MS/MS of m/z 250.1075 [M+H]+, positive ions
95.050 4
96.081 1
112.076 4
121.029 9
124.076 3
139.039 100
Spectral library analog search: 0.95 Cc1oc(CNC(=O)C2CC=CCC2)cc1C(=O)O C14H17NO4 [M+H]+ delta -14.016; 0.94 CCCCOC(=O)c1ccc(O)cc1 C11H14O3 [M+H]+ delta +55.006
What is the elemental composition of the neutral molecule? C13H15NO4
Substructures: carboxylic acid, amide, furan
Molecular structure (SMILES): Cc1oc(CNC(=O)C2CC=CC2)cc1C(=O)O
Instrument: Bruker timsTOF Pro 2
Which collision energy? 20 eV
Collision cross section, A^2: 160.9
